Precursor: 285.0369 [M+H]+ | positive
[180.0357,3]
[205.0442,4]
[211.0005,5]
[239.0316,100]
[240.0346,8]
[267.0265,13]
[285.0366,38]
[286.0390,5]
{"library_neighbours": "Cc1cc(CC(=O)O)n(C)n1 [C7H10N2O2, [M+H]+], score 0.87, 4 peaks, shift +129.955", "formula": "C11H12N2O3S2", "smiles": "Cc1csc2nc(CSC(C)C(=O)O)cc(=O)n12", "instrument": "Bruker timsTOF Pro 2", "collision_energy": "20 eV", "ccs": "156.7"}
